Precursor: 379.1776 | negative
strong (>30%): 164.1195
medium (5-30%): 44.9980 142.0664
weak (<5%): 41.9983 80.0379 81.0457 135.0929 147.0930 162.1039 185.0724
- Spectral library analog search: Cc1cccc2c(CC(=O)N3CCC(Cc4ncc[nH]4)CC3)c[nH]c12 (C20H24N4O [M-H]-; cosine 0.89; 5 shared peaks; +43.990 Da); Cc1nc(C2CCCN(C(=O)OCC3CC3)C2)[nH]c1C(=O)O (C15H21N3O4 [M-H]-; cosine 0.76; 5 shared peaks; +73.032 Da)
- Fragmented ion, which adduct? [M+HCOO]-
- MolecularFormula: C20H22N4O
- Which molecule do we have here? 4-[(1H-imidazol-2-yl)methyl]-1-(5-phenyl-1H-pyrrole-2-carbonyl)piperidine
- Structure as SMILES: N1(C(=O)c2ccc(-c3ccccc3)[nH]2)CCC(Cc2ncc[nH]2)CC1
- Which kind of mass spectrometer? Orbitrap ID-X
- Energy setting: 60% (normalized)
